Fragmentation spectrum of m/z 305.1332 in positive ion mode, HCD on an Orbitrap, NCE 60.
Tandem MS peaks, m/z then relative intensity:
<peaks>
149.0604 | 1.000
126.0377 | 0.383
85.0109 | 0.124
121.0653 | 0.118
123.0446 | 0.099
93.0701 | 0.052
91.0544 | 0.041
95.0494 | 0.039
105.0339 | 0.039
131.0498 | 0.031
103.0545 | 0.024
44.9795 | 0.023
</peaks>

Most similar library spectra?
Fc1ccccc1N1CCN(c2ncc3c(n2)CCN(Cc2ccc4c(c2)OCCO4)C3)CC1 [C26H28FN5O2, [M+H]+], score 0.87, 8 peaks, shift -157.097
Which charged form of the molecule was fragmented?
[M+H]+
What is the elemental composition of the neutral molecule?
C16H20N2O2S
Note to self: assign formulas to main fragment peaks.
149.0604 C9H9O2+; 126.0377 C6H8NS+; 123.0446 C7H7O2+; 121.0653 C8H9O+; 93.0701 C7H9+
Enter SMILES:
Cc1nc(C)c(CN(C)Cc2ccc3c(c2)OCCO3)s1
Title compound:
[(2,3-dihydro-1,4-benzodioxin-6-yl)methyl][(2,4-dimethyl-1,3-thiazol-5-yl)methyl]methylamine
